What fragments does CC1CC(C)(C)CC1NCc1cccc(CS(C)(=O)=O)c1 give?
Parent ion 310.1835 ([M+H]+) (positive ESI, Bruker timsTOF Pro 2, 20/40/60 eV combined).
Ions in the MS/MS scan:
mz,intensity
183.048,999
310.184,650
104.063,504
200.075,307
103.055,126
119.050,115
78.047,96
111.117,30
